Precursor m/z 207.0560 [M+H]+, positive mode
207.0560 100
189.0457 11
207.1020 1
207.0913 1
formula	C10H7FN2O2
rdbe	8
groups	carboxylic acid, benzene ring, pyrazole, aryl fluoride
smiles	O=C(O)c1cc(-c2ccccc2F)n[nH]1
instrument	Orbitrap ID-X
collision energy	20% (normalized)
